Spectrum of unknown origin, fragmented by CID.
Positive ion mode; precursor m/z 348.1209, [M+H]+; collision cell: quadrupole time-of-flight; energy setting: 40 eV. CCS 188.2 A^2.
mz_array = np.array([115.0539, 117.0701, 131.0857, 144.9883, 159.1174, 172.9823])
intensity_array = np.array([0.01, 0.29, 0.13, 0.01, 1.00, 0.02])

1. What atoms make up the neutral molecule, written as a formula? C17H21N3OS2
2. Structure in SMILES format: CC(Sc1nncs1)C(=O)NC(C)c1ccc2c(c1)CCCC2
